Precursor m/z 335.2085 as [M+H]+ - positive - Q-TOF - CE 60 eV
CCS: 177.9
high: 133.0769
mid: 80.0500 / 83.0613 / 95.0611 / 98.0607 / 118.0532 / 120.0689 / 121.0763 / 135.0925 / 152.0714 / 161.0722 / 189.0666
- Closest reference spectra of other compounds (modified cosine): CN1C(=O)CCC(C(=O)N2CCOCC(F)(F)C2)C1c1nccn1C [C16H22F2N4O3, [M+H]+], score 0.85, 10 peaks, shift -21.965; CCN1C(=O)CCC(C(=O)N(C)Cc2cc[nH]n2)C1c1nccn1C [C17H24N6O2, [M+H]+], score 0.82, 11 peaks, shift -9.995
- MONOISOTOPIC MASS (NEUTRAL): 334.2005
- Formulas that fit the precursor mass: C17H26N4O3 (+2.2 ppm), C15H28F2N4S (+2.8 ppm), C12H24F2N8O (-8.6 ppm); 20 CHNOPSFCl formulas within 10 ppm
- Formula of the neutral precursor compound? C17H26N4O3
- Any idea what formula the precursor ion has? C17H27N4O3+
- Identify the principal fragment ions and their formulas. 161.0722 C9H9N2O+; 135.0925 C8H11N2+; 133.0769 C8H9N2+
- Propose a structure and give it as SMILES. CCN1C(=O)CCC(C(=O)N2CCCCCO2)C1c1nccn1C
